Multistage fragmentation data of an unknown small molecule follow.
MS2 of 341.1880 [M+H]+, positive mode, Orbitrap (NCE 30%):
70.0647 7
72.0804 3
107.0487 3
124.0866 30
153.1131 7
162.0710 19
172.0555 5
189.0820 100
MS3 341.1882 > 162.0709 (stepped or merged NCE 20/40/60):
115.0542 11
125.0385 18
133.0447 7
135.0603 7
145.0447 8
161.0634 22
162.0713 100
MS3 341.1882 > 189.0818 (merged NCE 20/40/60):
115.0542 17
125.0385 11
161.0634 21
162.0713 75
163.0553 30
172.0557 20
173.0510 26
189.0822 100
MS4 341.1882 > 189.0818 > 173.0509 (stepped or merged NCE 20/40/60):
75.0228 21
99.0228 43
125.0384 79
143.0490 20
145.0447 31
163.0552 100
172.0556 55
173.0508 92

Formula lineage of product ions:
C18H22FN6+ -(C8H13N5)-> C10H9FN+
C18H22FN6+ -(C7H12N4)-> C11H10FN2+ -(CH4)-> C10H6FN2+
1. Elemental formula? C18H21FN6
2. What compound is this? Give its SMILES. CCn1nc(C)c(CN2CCc3[nH]cnc3C2c2ccc(F)cc2)n1
